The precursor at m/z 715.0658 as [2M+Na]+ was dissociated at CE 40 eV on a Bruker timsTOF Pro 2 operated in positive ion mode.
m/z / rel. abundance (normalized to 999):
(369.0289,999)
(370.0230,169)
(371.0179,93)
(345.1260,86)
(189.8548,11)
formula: C16H12Cl2N4O
